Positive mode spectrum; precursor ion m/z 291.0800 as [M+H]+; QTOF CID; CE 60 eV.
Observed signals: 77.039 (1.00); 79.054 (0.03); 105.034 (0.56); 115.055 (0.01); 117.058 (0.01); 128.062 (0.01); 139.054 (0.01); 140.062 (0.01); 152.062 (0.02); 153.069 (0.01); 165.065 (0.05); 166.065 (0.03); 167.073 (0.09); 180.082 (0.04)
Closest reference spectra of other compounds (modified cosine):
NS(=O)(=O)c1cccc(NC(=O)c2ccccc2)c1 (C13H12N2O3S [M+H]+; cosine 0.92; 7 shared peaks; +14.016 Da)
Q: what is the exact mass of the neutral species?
290.0725
Best-fit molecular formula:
C14H14N2O3S
Major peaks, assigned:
180.082 C13H10N+, 105.034 C7H5O+, 77.039 C6H5+
Signature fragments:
105.034 = benzoyl; 77.039 = phenyl
Predicted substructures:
amide, sulfonamide, benzene ring
Inferred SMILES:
Cc1ccc(NC(=O)c2ccccc2)cc1S(N)(=O)=O
